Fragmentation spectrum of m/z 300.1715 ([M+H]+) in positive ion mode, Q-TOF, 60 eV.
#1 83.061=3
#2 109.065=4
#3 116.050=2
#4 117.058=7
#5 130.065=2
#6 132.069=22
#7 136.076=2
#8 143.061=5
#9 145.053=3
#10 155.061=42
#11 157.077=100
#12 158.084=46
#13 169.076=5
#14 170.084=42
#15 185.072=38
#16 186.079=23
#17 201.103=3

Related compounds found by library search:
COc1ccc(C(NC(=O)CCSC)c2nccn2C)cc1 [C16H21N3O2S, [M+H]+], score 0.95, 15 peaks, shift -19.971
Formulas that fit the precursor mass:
C15H26NO3P (-2.7 ppm), C17H21N3O2 (+2.8 ppm), C12H21F4N3O (+7.2 ppm); 21 CHNOPSFCl formulas within 10 ppm
Predicted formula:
C17H21N3O2
MS2 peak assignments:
185.072 C11H9N2O+, 170.084 C11H10N2+, 158.084 C10H10N2+, 157.077 C10H9N2+, 155.061 C10H7N2+
Putative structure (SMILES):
C=CCCC(=O)NC(c1ccc(OC)cc1)c1nccn1C
Any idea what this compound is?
N-[(4-methoxyphenyl)(1-methyl-1H-imidazol-2-yl)methyl]pent-4-enamide
